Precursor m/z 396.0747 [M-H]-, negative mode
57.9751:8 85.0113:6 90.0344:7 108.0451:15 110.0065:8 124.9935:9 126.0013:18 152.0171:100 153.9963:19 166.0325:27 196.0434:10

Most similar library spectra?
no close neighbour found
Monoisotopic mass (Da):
397.0831
Candidate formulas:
C21H11N5O4 (+2.2 ppm), C19H13F2N5OS (+2.7 ppm), C17H19NO8S (-2.9 ppm), C13H20F5NO3S2 (+3.8 ppm); 91 CHNOPSFCl formulas within 5 ppm
What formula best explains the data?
C17H19NO8S
Elemental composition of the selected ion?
C17H18NO8S-
Title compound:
Faropenem daloxate
Which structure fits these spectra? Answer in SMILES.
Cc1oc(=O)oc1COC(=O)C1=C(C2CCCO2)SC2C(C(C)O)C(=O)N12
MS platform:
Orbitrap ID-X
Which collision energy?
60% (normalized)
